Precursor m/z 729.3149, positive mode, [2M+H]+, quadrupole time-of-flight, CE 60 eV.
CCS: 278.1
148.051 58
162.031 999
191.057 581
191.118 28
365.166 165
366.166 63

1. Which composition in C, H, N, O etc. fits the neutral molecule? C20H20N4O3
2. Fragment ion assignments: 191.057 C8H7N4O2+; 162.031 C7H4N3O2+
3. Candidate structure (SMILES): O=C(c1cnc2[nH]c(=O)[nH]c2c1)N1CC2(CCOCC2)C1c1ccccc1
